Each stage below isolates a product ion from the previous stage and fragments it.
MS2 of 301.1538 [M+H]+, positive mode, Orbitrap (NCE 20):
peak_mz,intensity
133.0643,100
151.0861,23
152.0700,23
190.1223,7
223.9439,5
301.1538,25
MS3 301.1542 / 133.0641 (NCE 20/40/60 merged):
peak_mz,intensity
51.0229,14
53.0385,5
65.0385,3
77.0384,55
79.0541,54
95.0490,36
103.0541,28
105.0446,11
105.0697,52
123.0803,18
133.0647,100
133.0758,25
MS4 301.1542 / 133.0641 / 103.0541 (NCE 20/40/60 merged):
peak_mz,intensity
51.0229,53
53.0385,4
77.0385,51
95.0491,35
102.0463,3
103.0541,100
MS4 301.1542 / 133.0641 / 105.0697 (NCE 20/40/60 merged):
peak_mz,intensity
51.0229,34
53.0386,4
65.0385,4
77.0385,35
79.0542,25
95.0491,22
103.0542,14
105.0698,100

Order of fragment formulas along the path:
C17H21N2O3+, minus C8H12N2O2 gives C9H9O+, minus CH2O gives C8H7+
C17H21N2O3+, minus C8H12N2O2 gives C9H9O+, minus CO gives C8H9+
{"formula": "C17H20N2O3", "smiles": "Cc1ccc(C(=O)NCCCNC(=O)c2ccco2)cc1C"}
